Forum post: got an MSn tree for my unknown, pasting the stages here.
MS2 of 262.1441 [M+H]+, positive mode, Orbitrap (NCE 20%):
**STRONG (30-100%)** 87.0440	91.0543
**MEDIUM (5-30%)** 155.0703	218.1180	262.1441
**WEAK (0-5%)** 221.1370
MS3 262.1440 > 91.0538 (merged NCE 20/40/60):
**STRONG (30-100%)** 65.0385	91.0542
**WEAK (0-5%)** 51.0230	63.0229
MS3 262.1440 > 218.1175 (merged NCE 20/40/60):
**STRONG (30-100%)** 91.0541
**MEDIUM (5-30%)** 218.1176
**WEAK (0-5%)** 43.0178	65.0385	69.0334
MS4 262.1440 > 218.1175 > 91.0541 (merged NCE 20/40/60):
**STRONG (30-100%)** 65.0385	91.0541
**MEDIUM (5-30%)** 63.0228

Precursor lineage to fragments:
C15H20NO3+ -(C8H13NO3)-> C7H7+
C15H20NO3+ -(C2H4O)-> C13H16NO2+ -(C6H9NO2)-> C7H7+
formula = C15H19NO3
smiles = CC1(C2(C(=O)NCc3ccccc3)CC2)OCCO1
